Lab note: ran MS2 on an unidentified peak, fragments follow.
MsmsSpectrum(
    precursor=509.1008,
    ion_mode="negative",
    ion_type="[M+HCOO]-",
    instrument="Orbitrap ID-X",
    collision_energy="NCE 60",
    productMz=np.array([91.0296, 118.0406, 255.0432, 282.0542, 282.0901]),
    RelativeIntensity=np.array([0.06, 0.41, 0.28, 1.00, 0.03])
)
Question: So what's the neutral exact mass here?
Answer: 464.1031
Question: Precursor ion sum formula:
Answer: C23H19Cl2N8O2-
Question: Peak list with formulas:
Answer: 118.0406 C6H4N3-; 91.0296 C5H3N2-
Question: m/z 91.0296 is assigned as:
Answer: C5H3N2-
Question: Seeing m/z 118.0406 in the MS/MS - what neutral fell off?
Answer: C17H15Cl2N5O2
Question: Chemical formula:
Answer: C22H18Cl2N8
Question: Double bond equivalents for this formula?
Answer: 17
Question: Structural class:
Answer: Pyrimidines and pyrimidine derivatives
Question: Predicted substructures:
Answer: nitrile, benzene ring, pyridine, imidazole, pyrimidine, aryl chloride
Question: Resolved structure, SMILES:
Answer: Cc1cnc(-c2cnc(NCCNc3ccc(C#N)cn3)nc2-c2ccc(Cl)cc2Cl)[nH]1
